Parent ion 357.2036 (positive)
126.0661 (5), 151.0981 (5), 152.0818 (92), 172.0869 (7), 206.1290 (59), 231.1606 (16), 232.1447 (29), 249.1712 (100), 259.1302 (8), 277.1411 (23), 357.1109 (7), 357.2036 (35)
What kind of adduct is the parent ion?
[M+H]+
Formula:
C18H24N6O2
Can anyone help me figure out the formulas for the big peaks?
277.1411 C12H17N6O2+; 259.1302 C12H15N6O+; 249.1712 C13H21N4O+; 232.1447 C13H18N3O+; 231.1606 C13H19N4+; 206.1290 C11H16N3O+; 172.0869 C10H10N3+; 152.0818 C7H10N3O+
Identify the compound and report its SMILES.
Cc1cn[nH]c1C(=O)N1CCN(C(=O)c2[nH]ncc2C)C2CCCCC21
Instrument:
Orbitrap ID-X
Which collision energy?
NCE 20%
